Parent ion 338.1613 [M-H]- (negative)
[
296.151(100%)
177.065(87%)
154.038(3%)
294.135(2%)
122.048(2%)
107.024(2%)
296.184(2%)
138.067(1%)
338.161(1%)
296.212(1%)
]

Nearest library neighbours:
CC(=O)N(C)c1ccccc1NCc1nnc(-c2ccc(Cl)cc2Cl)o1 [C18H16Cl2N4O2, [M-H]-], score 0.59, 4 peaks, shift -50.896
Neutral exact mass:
339.1695
Which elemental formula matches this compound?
C18H21N5O2
MS2 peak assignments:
296.151 C16H18N5O-
Unsaturation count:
11
Inferred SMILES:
CCc1ccc(CN(C(C)=O)c2nc3nc(C)c(C)c(=O)n3[nH]2)cc1
Structure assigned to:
N-{5,6-DIMETHYL-7-OXO-4H,7H-[1,2,4]TRIAZOLO[1,5-A]PYRIMIDIN-2-YL}-N-[(4-ETHYLPHENYL)METHYL]ACETAMIDE
Instrument:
Orbitrap ID-X
Collision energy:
NCE 45%
